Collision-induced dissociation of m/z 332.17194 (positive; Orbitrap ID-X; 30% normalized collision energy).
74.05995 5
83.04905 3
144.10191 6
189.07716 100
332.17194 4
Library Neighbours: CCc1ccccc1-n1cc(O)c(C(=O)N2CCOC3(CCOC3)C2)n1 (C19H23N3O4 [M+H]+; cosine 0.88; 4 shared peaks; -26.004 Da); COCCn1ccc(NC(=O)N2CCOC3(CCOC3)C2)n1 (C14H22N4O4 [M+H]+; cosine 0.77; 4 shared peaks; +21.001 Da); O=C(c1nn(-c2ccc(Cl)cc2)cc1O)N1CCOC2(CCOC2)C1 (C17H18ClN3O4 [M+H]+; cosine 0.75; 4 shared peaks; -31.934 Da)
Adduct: [M+H]+
Neutral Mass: 331.1644
Candidate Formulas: C16H21N5O3 (+0.7 ppm), C14H23F2N5S (+1.3 ppm), C9H27ClN7O2P (-1.7 ppm), C16H29NO2S2 (+2.1 ppm); 19 CHNOPSFCl formulas within 5 ppm
Formula: C16H21N5O3
Precursor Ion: C16H22N5O3+
Fragments: 189.07716 C9H9N4O+; 144.10191 C7H14NO2+; 83.04905 C5H7O+; 74.05995 C3H8NO+
Smiles: Cc1nn(C)c2ncc(NC(=O)N3CCOC4(CCOC4)C3)cc12
Name: N-{1,3-dimethyl-1H-pyrazolo[3,4-b]pyridin-5-yl}-2,6-dioxa-9-azaspiro[4.5]decane-9-carboxamide
